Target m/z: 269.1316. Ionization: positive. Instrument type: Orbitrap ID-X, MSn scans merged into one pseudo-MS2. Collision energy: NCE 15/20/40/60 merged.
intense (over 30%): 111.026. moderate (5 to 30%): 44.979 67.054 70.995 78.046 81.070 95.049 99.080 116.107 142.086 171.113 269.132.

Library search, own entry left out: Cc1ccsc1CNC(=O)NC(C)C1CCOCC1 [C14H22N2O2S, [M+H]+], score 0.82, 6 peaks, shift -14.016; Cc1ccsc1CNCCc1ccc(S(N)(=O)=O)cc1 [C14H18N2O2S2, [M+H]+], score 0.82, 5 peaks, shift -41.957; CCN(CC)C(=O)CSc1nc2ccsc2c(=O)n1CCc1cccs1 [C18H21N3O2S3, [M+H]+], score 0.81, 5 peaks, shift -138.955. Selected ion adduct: [M+H]+. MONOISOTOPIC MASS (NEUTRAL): 268.1245. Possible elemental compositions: C13H20N2O2S (-0.8 ppm), C11H14F2N6 (-1.8 ppm), C21H16 (-3.3 ppm); 9 CHNOPSFCl formulas within 5 ppm. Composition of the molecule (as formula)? C13H20N2O2S. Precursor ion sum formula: C13H21N2O2S+. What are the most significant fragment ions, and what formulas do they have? 171.113 C8H15N2O2+, 142.086 C7H12NO2+, 116.107 C6H14NO+, 111.026 C6H7S+, 99.080 C6H11O+, 81.070 C6H9+, 78.046 C6H6+, 67.054 C5H7+. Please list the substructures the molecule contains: urea, thiophene. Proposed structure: Cc1ccsc1CNC(=O)NCC1CCOCC1.
